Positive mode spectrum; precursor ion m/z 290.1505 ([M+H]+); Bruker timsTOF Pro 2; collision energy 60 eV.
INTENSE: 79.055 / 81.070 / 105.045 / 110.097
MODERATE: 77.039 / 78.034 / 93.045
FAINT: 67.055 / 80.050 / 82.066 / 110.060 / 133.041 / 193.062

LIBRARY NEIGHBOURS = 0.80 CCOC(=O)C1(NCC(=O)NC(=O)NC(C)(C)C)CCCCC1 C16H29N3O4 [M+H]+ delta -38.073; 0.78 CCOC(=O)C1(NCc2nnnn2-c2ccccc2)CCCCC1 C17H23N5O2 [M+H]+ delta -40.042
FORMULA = C15H19N3O3
FRAGMENTS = 110.097 C7H12N+, 105.045 C6H5N2+, 81.070 C6H9+, 79.055 C6H7+, 77.039 C6H5+
RDBE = 8
SMILES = COC(=O)c1cccc(NC(=O)CN2CC3CCC3C2)n1
